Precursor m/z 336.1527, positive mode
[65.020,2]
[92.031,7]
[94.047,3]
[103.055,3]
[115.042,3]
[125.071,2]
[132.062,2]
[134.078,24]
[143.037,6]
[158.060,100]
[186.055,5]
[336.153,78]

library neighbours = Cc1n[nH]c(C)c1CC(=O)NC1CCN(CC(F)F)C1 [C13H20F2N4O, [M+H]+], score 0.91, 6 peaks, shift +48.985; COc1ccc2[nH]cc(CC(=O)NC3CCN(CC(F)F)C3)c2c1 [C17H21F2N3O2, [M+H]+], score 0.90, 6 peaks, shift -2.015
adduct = [M+H]+
formula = C17H19F2N3O2
fragments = 186.055 C11H8NO2+; 158.060 C10H8NO+; 143.037 C9H5NO+; 134.078 C6H10F2N+; 115.042 C8H5N+; 92.031 C3H4F2N+
name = N-[1-(2,2-difluoroethyl)pyrrolidin-3-yl]-6-methoxyquinoline-2-carboxamide
smiles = COc1ccc2nc(C(=O)NC3CCN(CC(F)F)C3)ccc2c1
instrument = Bruker timsTOF Pro 2
collision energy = stepped 20/40/60 eV
ccs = 180.2
